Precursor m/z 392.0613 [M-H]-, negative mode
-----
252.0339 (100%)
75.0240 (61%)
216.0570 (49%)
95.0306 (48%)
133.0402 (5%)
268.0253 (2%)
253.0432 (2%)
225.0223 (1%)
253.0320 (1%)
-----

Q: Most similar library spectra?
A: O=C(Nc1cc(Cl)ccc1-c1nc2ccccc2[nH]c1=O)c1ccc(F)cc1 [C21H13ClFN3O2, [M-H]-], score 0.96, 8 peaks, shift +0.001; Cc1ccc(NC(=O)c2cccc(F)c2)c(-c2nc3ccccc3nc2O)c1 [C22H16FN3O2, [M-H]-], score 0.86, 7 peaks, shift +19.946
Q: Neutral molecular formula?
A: C21H13ClFN3O2
Q: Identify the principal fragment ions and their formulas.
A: 252.0339 C14H7ClN3-; 216.0570 C14H6N3-; 75.0240 C6H3-
Q: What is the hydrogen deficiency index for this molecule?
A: 16
Q: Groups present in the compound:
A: amide; benzene ring; aryl fluoride; aryl chloride
Q: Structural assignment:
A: O=C(Nc1ccc(Cl)cc1-c1nc2ccccc2nc1O)c1ccc(F)cc1
Q: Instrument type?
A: Bruker timsTOF Pro 2
Q: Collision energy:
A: 60 eV
Q: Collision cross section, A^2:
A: 190.9
